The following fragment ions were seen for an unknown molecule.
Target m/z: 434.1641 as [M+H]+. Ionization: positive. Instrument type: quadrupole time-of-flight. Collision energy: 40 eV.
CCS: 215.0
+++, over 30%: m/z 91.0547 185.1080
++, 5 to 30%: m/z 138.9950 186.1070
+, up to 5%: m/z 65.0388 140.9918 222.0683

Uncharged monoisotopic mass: 433.1557
Determine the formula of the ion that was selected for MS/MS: C25H25ClN3O2+
Note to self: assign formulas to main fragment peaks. 185.1080 C12H13N2+, 138.9950 C7H4ClO+, 91.0547 C7H7+
How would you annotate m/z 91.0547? C7H7+
Determine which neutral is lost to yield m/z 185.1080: C13H12ClNO2
Characteristic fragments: 91.0547 = benzyl/tropylium
Top-ranked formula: C25H24ClN3O2
Unsaturation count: 15
Please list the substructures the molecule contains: amide, benzene ring, pyridine, piperidine, aryl chloride
Deduced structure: O=C(c1ccc(Cl)cc1)N1CCC(C(=O)N(Cc2ccccc2)c2ccncc2)CC1
